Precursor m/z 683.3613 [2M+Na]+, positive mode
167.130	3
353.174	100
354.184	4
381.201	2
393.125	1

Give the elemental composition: C18H23FN4O. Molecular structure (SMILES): CC(Cc1cccc(F)c1)C(=O)N1CCCC(c2nncn2C)C1. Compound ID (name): 3-(3-fluorophenyl)-2-methyl-1-[3-(4-methyl-4H-1,2,4-triazol-3-yl)piperidin-1-yl]propan-1-one. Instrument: Bruker timsTOF Pro 2. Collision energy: 60 eV. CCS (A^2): 246.7.
